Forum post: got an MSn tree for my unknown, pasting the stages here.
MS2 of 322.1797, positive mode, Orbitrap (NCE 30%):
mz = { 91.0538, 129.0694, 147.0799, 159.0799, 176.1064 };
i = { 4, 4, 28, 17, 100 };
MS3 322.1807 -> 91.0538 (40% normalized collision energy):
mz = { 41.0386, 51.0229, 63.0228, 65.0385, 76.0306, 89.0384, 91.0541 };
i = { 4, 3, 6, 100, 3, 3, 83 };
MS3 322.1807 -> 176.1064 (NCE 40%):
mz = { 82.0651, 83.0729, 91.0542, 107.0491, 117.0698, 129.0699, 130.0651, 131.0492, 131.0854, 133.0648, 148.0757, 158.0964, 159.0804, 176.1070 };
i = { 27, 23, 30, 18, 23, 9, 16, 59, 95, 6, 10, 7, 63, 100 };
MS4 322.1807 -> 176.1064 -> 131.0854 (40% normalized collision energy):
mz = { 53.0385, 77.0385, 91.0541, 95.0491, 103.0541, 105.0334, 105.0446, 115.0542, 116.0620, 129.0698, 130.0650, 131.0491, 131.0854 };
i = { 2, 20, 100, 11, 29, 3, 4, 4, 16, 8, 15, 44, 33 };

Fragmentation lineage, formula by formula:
C21H24NO2+ -(C14H17NO2)-> C7H7+
C21H24NO2+ -(C10H10O)-> C11H14NO+ -(CH3NO)-> C10H11+
Which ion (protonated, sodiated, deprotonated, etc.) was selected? [M+H]+. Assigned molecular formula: C21H23NO2. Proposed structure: C(CC(=O)NCCCc1cc2ccccc2o1)Cc1ccccc1.
